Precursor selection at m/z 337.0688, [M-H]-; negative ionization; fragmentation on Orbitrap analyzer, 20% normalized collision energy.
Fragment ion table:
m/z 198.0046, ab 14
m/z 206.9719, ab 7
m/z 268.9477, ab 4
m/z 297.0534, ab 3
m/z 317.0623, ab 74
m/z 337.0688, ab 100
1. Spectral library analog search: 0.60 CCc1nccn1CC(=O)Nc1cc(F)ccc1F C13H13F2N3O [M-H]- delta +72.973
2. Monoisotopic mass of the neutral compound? 338.0757
3. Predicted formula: C12H14ClF3N4O2
4. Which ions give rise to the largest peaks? 317.0623 C12H12ClF2N4O2-; 198.0046 C5H4ClF3N3-
5. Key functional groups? amide, lactam, pyrazole, trifluoromethyl, aryl chloride
6. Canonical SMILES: O=C(CC1CCCC(=O)N1)Nc1nn(CC(F)(F)F)cc1Cl
